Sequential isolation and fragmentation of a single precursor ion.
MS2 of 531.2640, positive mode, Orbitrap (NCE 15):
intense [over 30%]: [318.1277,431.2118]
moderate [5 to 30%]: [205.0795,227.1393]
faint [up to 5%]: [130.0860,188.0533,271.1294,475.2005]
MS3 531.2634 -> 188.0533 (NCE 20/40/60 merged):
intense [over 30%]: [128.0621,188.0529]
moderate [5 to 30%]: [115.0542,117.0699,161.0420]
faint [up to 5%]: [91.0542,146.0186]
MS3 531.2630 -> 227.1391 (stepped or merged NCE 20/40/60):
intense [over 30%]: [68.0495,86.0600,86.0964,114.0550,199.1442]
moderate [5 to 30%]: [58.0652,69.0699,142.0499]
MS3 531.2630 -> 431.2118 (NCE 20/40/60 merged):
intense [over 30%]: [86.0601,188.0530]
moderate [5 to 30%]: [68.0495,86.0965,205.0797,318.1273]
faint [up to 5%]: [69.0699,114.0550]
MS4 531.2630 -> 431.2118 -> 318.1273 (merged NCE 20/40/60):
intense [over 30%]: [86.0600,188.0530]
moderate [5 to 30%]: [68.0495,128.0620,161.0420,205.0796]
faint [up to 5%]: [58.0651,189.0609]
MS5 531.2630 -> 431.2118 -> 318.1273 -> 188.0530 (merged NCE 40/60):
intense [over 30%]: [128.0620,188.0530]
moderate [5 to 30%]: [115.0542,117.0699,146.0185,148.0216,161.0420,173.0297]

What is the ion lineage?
C27H39N4O5S+ -(C16H29N3O5)-> C11H10NS+
C27H39N4O5S+ -(C16H20N2O2S)-> C11H19N2O3+
C27H39N4O5S+ -(C5H8O2)-> C22H31N4O3S+ -(C6H11NO)-> C16H20N3O2S+ -(C5H10N2O2)-> C11H10NS+
- Adduct: [M+H]+
- Best-fit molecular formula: C27H38N4O5S
- SMILES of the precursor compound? Cc1ncsc1-c1ccc(CNC(=O)C2CC(O)CN2C(=O)C(NC(=O)OC(C)(C)C)C(C)(C)C)cc1
- Identify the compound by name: (S,R,S)-AHPC-Boc
